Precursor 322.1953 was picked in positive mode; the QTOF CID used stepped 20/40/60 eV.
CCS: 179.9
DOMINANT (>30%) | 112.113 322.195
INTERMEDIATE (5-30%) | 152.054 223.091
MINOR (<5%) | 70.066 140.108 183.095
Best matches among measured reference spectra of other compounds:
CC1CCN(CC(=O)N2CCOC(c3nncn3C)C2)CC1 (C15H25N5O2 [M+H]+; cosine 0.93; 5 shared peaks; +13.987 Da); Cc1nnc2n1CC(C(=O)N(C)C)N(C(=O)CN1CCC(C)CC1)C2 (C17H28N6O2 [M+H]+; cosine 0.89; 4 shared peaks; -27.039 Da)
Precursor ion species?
[M+H]+
Which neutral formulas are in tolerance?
C17H27N3OS (+1.7 ppm), C14H28FN3O2S (-1.9 ppm), C15H29FNO3P (+3.5 ppm), C13H27N3O6 (-6.1 ppm); 18 CHNOPSFCl formulas within 10 ppm
Suggest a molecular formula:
C17H27N3OS
Which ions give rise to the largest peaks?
223.091 C11H15N2OS+; 152.054 C8H10NS+; 112.113 C7H14N+
How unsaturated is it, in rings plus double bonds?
6
In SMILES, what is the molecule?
c12nc(CN(C)C(=O)CN3CCC(C)CC3)sc1CCCC2
